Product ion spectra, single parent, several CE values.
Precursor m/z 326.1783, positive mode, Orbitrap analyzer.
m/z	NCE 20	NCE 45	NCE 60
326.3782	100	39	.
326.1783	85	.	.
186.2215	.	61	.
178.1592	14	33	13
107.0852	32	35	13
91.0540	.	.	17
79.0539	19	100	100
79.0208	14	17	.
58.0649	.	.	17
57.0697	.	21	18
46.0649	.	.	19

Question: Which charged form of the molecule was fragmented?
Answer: [M+H-H2O]+
Question: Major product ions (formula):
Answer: 178.1592 C12H20N+, 107.0852 C8H11+, 91.0540 C7H7+, 79.0539 C6H7+, 79.0208 C2H7OS+, 58.0649 C3H8N+, 57.0697 C4H9+
Question: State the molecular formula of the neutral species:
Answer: C17H29NO4S
Question: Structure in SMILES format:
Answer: CC(C)S(=O)(=O)CC(=O)N1CC(C)(C)OC2(CC3CCC2C3)C1
